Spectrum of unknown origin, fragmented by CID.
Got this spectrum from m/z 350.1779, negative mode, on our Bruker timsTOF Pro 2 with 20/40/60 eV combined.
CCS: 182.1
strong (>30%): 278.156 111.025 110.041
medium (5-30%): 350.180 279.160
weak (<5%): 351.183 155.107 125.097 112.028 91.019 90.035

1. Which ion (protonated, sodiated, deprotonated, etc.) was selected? [M-H]-
2. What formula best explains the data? C19H26FNO4
3. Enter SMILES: CC(Oc1cccc(F)c1)C(=O)NCC1CCC2(CCOCC2)C1O
